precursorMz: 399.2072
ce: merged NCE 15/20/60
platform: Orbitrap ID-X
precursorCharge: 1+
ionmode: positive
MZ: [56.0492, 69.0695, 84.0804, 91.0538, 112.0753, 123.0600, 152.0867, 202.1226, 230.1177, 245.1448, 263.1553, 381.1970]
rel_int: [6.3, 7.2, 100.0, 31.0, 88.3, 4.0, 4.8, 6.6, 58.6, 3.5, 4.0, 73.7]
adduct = [M+H]+
formula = C23H27FN2O3
smiles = CC(O)(CNC(=O)C1CCCN(C(=O)Cc2ccccc2)C1)c1ccc(F)cc1
